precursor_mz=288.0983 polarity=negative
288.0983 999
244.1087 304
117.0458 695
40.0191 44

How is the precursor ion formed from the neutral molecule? [M-H]-
What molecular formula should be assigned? C14H15N3O4
Key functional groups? carboxylic acid, amide, pyridine, imidazole
SMILES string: O=C(NC1(C(=O)O)CCOCC1)c1cn2ccccc2n1
MS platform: Orbitrap ID-X, MSn scans merged into one pseudo-MS2
Which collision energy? merged NCE 20/30/40/60
